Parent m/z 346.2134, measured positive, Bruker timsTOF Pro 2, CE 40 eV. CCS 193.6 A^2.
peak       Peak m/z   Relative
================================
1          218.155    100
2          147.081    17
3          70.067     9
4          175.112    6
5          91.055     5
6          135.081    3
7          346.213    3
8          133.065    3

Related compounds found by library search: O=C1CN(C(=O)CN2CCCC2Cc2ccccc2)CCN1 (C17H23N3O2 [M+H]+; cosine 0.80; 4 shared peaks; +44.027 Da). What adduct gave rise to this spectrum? [M+H]+. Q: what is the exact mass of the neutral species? 345.2052. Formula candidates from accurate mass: C19H27N3O3 (+2.6 ppm), C18H32ClNO3 (-2.7 ppm), C16H31ClF3NO (+4.3 ppm); 27 CHNOPSFCl formulas within 10 ppm. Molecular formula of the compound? C19H27N3O3. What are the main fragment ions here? 218.155 C14H20NO+; 175.112 C12H15O+; 147.081 C10H11O+; 135.081 C9H11O+; 91.055 C7H7+; 70.067 C4H8N+. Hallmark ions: 91.055 = benzyl/tropylium. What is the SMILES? CCOc1ccccc1C1CCN(CC(=O)N2CCNC(=O)C2)CC1.
